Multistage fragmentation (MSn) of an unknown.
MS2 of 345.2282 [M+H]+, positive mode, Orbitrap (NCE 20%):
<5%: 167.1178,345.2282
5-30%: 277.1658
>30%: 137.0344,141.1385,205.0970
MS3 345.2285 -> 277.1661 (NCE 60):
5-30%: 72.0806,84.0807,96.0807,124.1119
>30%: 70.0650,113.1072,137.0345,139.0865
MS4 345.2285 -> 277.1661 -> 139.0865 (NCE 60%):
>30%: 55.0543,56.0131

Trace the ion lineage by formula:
C19H29N4O2+ -(C5H8)-> C14H21N4O2+ -(C7H10N2O)-> C7H11N2O+
formula: C19H28N4O2
smiles: O=C(Nc1ccc(OC2CCCC2)nc1)N1CCC(N2CCCC2)C1
